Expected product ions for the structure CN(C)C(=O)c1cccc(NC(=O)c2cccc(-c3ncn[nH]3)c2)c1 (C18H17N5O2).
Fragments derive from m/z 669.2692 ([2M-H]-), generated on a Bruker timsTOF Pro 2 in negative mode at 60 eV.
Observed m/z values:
| mz | I(rel) | assignment |
| --- | --- | --- |
| 144.056 | 14 | C8H6N3- |
| 334.131 | 100 | C18H16N5O2- |
